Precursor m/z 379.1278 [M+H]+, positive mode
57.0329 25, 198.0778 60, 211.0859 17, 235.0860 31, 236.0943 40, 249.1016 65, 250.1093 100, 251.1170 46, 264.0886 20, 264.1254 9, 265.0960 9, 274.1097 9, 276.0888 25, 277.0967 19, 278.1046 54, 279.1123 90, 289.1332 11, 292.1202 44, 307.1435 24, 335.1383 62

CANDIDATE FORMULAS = C18H22ClF3O3 (-1.1 ppm), C10H20F2N4O9 (+1.8 ppm), C21H18N2O5 (-2.8 ppm), C10H23FN4O8S (-4.1 ppm), C24H20ClFO (+4.9 ppm); 73 CHNOPSFCl formulas within 5 ppm
FORMULA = C21H18N2O5
FRAGMENTS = 335.1383 C20H19N2O3+, 279.1123 C17H15N2O2+, 249.1016 C16H13N2O+
RDBE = 14
NP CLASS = Alkaloids / Tryptophan alkaloids / Pyrroloquinoline alkaloids
SMILES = CCC1(O)C(=O)OCc2c1cc1n(c2=O)Cc2cc3cc(OC)ccc3nc2-1
NAME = 10-Methoxycamptothecin
INSTRUMENT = Orbitrap ID-X
COLLISION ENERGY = NCE 60
